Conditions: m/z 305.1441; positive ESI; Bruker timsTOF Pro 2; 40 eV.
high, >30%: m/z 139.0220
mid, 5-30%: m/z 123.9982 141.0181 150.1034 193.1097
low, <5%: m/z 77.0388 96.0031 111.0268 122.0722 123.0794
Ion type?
[M+H]+
Give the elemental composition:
C15H20N4OS
Structural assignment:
CCc1ccc(C(=O)N2CCC(c3nncn3C)CC2)s1
